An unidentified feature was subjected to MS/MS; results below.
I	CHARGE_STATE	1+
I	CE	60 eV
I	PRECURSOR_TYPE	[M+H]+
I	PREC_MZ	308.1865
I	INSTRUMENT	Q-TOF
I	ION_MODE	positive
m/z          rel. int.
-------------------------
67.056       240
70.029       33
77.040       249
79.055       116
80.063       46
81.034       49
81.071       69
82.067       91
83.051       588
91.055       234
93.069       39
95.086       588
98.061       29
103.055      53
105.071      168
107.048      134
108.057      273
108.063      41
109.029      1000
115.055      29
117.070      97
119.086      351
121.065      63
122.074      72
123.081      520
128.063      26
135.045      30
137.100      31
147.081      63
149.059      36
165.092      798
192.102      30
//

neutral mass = 307.1784
precursor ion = C17H26NO4+
fragments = 165.092 C10H13O2+, 123.081 C8H11O+, 109.029 C6H5O2+, 95.086 C7H11+, 83.051 C5H7O+
formula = C17H25NO4
rdbe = 6
groups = amide, morpholine, furan
smiles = C12(CCOC1)CN(C(=O)c1cc(C(C)(C)C)oc1C)CCO2
